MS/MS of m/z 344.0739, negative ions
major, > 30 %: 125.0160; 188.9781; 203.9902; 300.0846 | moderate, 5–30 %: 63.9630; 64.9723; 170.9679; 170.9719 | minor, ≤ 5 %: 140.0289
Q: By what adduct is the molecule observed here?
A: [M-H]-
Q: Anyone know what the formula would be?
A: C15H20ClNO4S
Q: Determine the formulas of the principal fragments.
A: 300.0846 C14H19ClNO2S-; 203.9902 C7H7ClNO2S-; 188.9781 C7H6ClO2S-
Q: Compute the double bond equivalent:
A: 6
Q: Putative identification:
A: 3-[1-(5-chloro-2-methylbenzenesulfonyl)piperidin-3-yl]propanoic acid
Q: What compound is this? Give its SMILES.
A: Cc1ccc(Cl)cc1S(=O)(=O)N1CCCC(CCC(=O)O)C1
Q: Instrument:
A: Bruker timsTOF Pro 2
Q: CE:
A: 40 eV
Q: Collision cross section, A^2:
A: 174.2
